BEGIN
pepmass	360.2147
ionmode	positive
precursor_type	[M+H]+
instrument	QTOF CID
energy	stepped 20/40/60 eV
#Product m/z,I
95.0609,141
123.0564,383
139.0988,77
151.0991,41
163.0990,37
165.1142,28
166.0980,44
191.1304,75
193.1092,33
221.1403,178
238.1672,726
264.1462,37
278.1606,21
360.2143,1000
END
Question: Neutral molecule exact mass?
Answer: 359.2070
Question: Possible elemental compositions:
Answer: C17H25N7O2 (+1.3 ppm), C17H33N3OS2 (+2.6 ppm), C13H31ClFN5O3 (-7.0 ppm); 36 CHNOPSFCl formulas within 10 ppm
Question: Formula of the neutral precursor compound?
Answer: C17H25N7O2
Question: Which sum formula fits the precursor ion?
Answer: C17H26N7O2+
Question: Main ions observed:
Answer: 238.1672 C11H20N5O+, 221.1403 C11H17N4O+, 123.0564 C6H7N2O+
Question: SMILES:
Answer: Cc1cncn1CC(=O)NC1CCOCC1Nc1cc(N(C)C)ncn1
Question: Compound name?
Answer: N-[(3S,4S)-3-{[6-(dimethylamino)pyrimidin-4-yl]amino}oxan-4-yl]-2-(5-methyl-1H-imidazol-1-yl)acetamide
